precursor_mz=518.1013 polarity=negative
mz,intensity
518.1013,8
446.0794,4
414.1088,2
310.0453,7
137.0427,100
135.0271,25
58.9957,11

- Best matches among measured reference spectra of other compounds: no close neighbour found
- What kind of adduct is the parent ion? [M-H]-
- Neutral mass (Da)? 519.1093
- Anyone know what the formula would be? C29H26ClNO2S2
- Assign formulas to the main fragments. 446.0794 C26H21ClNS2-; 310.0453 C18H13ClNS-; 137.0427 C8H9S-; 135.0271 C8H7S-; 58.9957 C2H3S-
- Key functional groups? carboxylic acid, thioether, benzene ring, pyridine, aryl chloride
- What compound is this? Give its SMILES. c1(Cl)ccc2c(C=Cc3ccc(C(SCCC(=O)O)SCCc4ccccc4)cc3)ccnc2c1
- Which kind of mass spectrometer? Orbitrap ID-X
- Collision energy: 15% (normalized)
